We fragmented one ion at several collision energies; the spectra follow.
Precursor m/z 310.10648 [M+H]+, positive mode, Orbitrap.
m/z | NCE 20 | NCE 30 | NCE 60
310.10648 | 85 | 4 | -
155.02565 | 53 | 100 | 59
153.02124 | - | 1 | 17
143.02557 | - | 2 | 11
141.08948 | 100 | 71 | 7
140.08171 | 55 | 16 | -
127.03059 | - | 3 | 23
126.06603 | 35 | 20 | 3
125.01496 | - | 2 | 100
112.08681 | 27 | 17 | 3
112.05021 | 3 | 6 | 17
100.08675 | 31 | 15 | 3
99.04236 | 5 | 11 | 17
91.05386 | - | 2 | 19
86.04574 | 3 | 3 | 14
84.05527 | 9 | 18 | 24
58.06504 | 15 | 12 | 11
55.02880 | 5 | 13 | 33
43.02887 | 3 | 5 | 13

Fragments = 155.02565 C8H8ClO+, 143.02557 C7H8ClO+, 127.03059 C7H8Cl+, 125.01496 C7H6Cl+, 91.05386 C7H7+, 86.04574 CH4N5+
Formula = C13H16ClN5O2
Smiles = CCCn1nnnc1NC(=O)COc1ccc(Cl)cc1C
